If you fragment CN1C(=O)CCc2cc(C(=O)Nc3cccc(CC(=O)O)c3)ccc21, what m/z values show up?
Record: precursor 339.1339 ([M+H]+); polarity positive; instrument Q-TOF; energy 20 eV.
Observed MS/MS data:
- 293.1292 = 1.00 = C18H17N2O2+
- 339.1348 = 0.35 = C19H19N2O4+
- 188.0712 = 0.10 = C11H10NO2+
- 265.1338 = 0.05 = C17H17N2O+
- 132.0450 = 0.03 = C8H6NO+
